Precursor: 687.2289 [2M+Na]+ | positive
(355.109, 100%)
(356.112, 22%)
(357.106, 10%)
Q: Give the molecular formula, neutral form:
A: C17H20N2O3S
Q: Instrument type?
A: Bruker timsTOF Pro 2
Q: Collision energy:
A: 40 eV
Q: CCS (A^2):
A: 270.9
